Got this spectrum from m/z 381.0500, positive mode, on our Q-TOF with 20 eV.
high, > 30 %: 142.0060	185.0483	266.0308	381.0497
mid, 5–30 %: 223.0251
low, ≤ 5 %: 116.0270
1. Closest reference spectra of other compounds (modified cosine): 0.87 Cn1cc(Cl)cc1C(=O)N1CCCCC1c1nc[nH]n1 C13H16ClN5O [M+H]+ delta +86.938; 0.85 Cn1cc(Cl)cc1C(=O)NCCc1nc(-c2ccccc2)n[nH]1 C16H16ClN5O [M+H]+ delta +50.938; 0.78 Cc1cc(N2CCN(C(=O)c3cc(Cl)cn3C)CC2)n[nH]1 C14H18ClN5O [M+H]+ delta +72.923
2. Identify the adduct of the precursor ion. [M+H]+
3. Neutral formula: C14H13Cl2F3N4O
4. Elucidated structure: Cn1cc(Cl)cc1C(=O)NCCNc1ncc(C(F)(F)F)cc1Cl
